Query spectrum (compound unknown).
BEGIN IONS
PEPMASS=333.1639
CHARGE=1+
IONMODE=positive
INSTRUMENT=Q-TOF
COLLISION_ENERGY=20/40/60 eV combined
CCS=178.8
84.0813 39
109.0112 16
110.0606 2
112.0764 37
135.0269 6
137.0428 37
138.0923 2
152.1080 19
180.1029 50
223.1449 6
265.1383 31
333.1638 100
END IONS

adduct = [M+H]+
formula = C18H24N2O2S
groups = amide, thioether, benzene ring, piperidine
smiles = O=C(NCCSc1ccccc1)C1CCCN(C(=O)C2CC2)C1
name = 1-cyclopropanecarbonyl-N-[2-(phenylsulfanyl)ethyl]piperidine-3-carboxamide
